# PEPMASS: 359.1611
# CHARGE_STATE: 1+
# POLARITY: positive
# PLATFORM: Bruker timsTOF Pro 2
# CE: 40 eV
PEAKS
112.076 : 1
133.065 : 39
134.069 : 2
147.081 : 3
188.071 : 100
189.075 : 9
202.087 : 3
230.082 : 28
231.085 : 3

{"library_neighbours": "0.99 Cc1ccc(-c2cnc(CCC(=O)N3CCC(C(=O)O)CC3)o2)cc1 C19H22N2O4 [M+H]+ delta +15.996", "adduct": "[M+H]+", "formula": "C19H22N2O5", "fragments": "230.082 C13H12NO3+; 188.071 C11H10NO2+", "smiles": "COc1ccc(-c2cnc(CCC(=O)N3CCC(C)(C(=O)O)C3)o2)cc1", "name": "1-{3-[5-(4-methoxyphenyl)-1,3-oxazol-2-yl]propanoyl}-3-methylpyrrolidine-3-carboxylic acid"}
